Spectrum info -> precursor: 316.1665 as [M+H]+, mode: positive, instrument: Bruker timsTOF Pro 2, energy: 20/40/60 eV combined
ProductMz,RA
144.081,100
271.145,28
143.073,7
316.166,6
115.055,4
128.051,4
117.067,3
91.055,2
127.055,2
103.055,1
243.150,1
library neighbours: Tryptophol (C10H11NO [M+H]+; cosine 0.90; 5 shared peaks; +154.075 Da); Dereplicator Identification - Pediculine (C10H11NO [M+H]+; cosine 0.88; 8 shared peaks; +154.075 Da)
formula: C17H21N3O3
fragments: 271.145 C16H19N2O2+, 144.081 C10H10N+, 143.073 C10H9N+
neutral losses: CH3NO (formamide (or NH3 + CO)) to 271.145
rdbe: 9
smiles: c12ccccc1cc(C)n2CC(=O)N1CC(OC)CC1C(N)=O
